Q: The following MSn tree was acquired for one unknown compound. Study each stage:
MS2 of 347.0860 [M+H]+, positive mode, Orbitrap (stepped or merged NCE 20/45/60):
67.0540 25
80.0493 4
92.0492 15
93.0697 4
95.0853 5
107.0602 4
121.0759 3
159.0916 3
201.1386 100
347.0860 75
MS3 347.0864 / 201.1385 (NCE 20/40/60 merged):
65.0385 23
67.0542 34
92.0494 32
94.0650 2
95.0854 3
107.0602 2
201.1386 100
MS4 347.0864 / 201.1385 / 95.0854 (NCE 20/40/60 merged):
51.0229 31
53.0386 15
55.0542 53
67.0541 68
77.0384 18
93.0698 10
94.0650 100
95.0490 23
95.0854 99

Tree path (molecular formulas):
C16H20BrN4+, minus C3H3BrN2 gives C13H17N2+, minus C6H6N2 gives C7H11+
Q: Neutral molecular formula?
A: C16H19BrN4
Q: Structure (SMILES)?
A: Brc1cnn(C2CC3CCC(C2)N3Cc2ccncc2)c1
